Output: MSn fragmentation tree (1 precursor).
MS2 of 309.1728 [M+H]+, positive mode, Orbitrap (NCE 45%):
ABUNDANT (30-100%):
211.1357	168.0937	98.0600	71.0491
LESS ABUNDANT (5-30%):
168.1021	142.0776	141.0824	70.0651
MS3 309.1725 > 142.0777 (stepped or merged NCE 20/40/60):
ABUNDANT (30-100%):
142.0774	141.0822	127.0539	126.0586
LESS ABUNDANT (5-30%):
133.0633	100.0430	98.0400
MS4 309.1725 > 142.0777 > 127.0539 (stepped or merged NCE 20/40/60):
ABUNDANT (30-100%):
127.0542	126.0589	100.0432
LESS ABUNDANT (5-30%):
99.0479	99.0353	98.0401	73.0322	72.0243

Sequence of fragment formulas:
C15H22FN4O2+ -(C9H13NO2)-> C6H9FN3+ -(CH3)-> C5H6FN3+
- What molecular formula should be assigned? C15H21FN4O2
- Elucidated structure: CCc1ncnc(N2CCN(C(=O)C3CCCO3)CC2)c1F
